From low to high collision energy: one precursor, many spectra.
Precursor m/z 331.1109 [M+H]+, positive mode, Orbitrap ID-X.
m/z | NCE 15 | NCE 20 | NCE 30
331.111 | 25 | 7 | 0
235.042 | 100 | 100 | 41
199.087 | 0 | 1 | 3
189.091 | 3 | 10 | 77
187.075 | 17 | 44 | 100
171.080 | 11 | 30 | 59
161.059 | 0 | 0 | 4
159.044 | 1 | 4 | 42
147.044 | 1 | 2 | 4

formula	C17H18N2O3S
smiles	CCOc1ccc(S(=O)(=O)n2ccnc2CC)c2ccccc12
